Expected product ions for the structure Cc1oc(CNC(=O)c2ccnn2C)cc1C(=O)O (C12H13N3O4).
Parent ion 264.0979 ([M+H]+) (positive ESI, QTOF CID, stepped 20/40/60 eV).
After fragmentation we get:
264.098 = 8 <C12H14N3O4+> | 246.088 = 13 <C12H12N3O3+> | 139.040 = 100 <C7H7O3+> | 138.067 = 7 <C6H8N3O+> | 126.067 = 13 <C5H8N3O+> | 121.029 = 39 <C7H5O2+> | 109.040 = 19 <C5H5N2O+> | 93.034 = 5 <C6H5O+> | 83.061 = 8 <C4H7N2+> | 79.018 = 6 <C5H3O+>
